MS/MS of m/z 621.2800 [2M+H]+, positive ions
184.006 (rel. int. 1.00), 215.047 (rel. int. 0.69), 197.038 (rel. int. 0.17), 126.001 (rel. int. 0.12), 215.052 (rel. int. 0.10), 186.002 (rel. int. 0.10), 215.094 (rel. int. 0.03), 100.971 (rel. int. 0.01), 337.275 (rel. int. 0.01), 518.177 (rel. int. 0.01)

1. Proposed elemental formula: C15H22N2O3S
2. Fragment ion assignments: 215.047 C8H11N2O3S+; 197.038 C8H9N2O2S+; 184.006 C7H6NO3S+; 126.001 C5H4NOS+
3. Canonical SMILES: CN(C(=O)c1ncccc1S(C)(=O)=O)C1CCCCCC1
4. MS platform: Bruker timsTOF Pro 2
5. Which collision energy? 60 eV
6. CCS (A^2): 235.2
